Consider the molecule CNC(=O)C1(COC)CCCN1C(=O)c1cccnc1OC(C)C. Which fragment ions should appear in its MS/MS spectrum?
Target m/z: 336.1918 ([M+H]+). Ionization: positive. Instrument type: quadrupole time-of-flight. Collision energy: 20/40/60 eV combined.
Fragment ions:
strong (>30%): 122.024 [C6H4NO2+] 164.071 [C9H10NO2+] 277.155 [C15H21N2O3+]
medium (5-30%): 94.029 [C5H4NO+] 114.092 [C6H12NO+] 124.038 [C6H6NO2+] 304.166 [C16H22N3O3+] 305.153 [C16H21N2O4+]
Ion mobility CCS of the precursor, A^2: 174.3
